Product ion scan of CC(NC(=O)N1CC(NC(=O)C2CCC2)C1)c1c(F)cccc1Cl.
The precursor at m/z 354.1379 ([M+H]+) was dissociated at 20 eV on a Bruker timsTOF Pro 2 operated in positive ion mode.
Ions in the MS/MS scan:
74.061:2[C3H8NO+] 155.118:100[C8H15N2O+] 157.022:3[C8H7ClF+] 181.097:46[C9H13N2O2+] 273.081:5 354.138:21[C17H22ClFN3O2+]
CCS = 181.8
